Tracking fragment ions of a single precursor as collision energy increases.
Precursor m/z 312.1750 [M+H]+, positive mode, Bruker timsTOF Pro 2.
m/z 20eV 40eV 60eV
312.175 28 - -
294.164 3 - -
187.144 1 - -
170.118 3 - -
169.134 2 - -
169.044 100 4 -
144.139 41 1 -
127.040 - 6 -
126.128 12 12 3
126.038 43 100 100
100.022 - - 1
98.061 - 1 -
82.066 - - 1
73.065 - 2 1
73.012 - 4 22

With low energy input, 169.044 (C7H9N2OS+) is the prominent product ion; with high energy input, 126.038 (C6H8NS+) is.
Interpreted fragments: 169.044 C7H9N2OS+; 144.139 C8H18NO+; 126.128 C8H16N+; 126.038 C6H8NS+. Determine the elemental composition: C15H25N3O2S. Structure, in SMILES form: Cc1cnc(C(C)NC(=O)N2CC(C)(C)OC(C)(C)C2)s1.
